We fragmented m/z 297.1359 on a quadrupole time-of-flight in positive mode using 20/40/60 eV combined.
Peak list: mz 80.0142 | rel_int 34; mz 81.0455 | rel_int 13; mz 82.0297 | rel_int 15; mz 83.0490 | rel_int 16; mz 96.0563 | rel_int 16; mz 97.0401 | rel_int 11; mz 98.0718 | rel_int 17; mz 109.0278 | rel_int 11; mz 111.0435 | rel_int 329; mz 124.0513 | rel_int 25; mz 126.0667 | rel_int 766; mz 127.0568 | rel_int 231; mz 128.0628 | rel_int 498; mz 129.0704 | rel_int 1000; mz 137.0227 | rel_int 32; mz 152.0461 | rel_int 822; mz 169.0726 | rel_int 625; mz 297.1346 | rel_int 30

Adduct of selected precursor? [M+H]+
Exact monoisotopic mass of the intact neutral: 296.1273
Formulas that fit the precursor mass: C16H16N4O2 (+4.4 ppm), C12H22ClFN2O3 (-5.7 ppm), C13H20ClF3N2 (+6.5 ppm), C13H20N4O2S (-7.0 ppm), C11H17ClN8 (+7.3 ppm); 30 CHNOPSFCl formulas within 10 ppm
Elemental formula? C16H16N4O2
DBE: 11
What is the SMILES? COc1ccc(NC(=O)N2C3CCC2c2ccccc23)nn1
